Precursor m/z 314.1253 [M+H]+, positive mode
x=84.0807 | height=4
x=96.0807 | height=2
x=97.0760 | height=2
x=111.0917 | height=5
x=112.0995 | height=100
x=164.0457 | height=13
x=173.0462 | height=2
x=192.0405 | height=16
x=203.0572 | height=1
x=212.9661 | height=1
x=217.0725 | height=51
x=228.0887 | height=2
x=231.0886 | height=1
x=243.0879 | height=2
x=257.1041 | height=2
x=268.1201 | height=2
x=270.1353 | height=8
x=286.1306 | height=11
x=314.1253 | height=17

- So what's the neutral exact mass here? 313.1175
- Candidate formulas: C15H15N5O3 (+1.7 ppm), C12H22ClF2N3S (-3.4 ppm), C10H16ClN9O (+4.4 ppm); 18 CHNOPSFCl formulas within 5 ppm
- Formula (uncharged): C15H15N5O3
- Annotated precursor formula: C15H16N5O3+
- Annotated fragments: 286.1306 C14H16N5O2+, 270.1353 C14H16N5O+, 217.0725 C10H9N4O2+, 112.0995 C6H12N2+, 111.0917 C6H11N2+
- Which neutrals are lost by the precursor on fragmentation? CO (carbon monoxide) to 286.1306
- Structure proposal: O=C(c1cc2c(=O)nc[nH]c2cn1)N1CCN(C2CC2)C(=O)C1
- Molecule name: 1-cyclopropyl-4-{4-oxo-3H,4H-pyrido[3,4-d]pyrimidine-6-carbonyl}piperazin-2-one
- Which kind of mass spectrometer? Orbitrap ID-X
- Which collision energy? 30% (normalized)
